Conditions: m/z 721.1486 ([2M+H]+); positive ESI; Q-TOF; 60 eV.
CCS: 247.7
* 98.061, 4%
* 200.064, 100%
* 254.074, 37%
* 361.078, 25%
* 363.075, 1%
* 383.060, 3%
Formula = C13H14F2N4O4S
Smiles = CN1CCC(c2nc(-c3ccc(OCC(F)F)cn3)no2)S1(=O)=O
Name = 5-{3-[5-(2,2-difluoroethoxy)pyridin-2-yl]-1,2,4-oxadiazol-5-yl}-2-methyl-1lambda6,2-thiazolidine-1,1-dione
